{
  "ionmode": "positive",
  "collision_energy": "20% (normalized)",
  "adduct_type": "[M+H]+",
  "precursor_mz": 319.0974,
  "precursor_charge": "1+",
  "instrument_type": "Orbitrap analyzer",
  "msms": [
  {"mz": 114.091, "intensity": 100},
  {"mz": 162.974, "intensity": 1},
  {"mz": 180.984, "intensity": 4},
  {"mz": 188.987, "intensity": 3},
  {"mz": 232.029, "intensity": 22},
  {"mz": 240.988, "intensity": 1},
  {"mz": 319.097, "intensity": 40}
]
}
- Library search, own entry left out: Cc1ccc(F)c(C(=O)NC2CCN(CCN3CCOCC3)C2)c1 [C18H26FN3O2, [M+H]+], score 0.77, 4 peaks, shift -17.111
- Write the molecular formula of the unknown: C14H20Cl2N2O2
- Precursor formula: C14H21Cl2N2O2+
- How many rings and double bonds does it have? 5
- Structure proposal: COc1c(Cl)cc(Cl)cc1CNCCN1CCOCC1
